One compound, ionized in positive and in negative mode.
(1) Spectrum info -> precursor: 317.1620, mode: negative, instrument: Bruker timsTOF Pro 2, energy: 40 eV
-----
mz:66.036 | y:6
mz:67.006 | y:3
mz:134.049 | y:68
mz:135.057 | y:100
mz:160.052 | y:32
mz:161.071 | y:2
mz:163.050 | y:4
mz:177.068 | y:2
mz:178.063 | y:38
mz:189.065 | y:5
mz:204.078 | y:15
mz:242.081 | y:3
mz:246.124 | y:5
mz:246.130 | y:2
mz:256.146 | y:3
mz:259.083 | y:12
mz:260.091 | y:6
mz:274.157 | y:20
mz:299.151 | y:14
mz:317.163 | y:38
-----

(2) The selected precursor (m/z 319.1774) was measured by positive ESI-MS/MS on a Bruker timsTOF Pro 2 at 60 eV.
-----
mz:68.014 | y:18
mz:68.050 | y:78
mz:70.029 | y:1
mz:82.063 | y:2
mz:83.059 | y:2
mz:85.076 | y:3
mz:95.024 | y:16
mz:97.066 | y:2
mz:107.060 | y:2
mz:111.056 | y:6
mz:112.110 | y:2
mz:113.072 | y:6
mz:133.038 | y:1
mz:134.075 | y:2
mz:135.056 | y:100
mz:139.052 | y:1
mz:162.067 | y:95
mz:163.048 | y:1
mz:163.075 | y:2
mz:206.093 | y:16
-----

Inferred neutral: 318.1693 from 317.1620 as [M-H]-; 318.1701 from 319.1774 as [M+H]+
1. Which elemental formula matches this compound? C16H22N4O3
2. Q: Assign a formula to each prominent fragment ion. from the [M-H]- precursor, 274.157 C15H20N3O2-, 178.063 C8H8N3O2-, 160.052 C8H6N3O-, 135.057 C7H7N2O-, 134.049 C7H6N2O-
3. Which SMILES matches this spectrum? C(C)(C)CC1C(=O)NCCN1C(=O)c1cc(=O)[nH]c(C2CC2)n1
